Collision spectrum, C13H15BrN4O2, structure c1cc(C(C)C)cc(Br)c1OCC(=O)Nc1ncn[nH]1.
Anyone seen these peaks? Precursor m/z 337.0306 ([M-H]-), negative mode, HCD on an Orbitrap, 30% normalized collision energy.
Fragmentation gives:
HIGH, over 30%	123.0304 [C4H3N4O-], 78.9181 [Br-], 212.9908 [C9H10BrO-], 279.0237 [C11H12BrN4-]
MID, 5 to 30%	337.0292 [C13H14BrN4O2-], 124.0144 [C4H2N3O2-]
LOW, up to 5%	83.0358 [C2H3N4-], 41.9981 [CNO-], 84.0194, 212.9553
